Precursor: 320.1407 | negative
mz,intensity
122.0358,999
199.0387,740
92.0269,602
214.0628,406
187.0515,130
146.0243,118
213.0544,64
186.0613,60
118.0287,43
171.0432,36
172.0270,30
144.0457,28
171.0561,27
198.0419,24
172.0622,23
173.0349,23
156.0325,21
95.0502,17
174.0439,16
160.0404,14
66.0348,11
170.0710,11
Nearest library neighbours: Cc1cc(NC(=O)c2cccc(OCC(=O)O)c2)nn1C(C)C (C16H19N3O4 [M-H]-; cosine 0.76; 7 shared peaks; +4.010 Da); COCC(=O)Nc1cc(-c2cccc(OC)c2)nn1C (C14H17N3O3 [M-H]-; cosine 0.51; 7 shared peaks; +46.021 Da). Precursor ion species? [M-H]-. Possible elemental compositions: C19H19N3O2 (+0.8 ppm), C13H24ClF4NO (-0.9 ppm), C17H24NO3P (-4.4 ppm); 35 CHNOPSFCl formulas within 10 ppm. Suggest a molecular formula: C19H19N3O2. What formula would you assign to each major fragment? 199.0387 C10H5N3O2-, 122.0358 C5H4N3O-, 92.0269 C4H2N3-. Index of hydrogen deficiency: 12. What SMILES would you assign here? Cc1cccc(COc2cccc(C(=O)Nc3cc(C)n[nH]3)c2)c1. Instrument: Bruker timsTOF Pro 2. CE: 60 eV. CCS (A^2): 188.5.
